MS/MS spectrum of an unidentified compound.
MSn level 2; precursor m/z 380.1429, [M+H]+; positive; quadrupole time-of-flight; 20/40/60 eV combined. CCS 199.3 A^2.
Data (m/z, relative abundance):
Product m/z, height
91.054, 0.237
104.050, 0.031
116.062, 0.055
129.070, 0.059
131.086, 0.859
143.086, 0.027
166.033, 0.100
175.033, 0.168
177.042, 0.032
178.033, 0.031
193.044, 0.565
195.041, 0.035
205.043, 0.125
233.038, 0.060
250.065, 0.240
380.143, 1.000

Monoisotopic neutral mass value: 379.1354. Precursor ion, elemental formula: C21H22N3O2S+. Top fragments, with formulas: 205.043 C10H9N2OS+; 193.044 C9H9N2OS+; 175.033 C9H7N2S+; 131.086 C10H11+; 91.054 C7H7+. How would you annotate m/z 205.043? C10H9N2OS+. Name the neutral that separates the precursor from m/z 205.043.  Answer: C11H13NO. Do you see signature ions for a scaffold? 91.054 = benzyl/tropylium. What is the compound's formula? C21H21N3O2S. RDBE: 13. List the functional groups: amide, benzene ring, thiophene, pyrimidine. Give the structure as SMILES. O=C(COc1ncnc2sc3c(c12)CCC3)NC1CCCc2ccccc21.
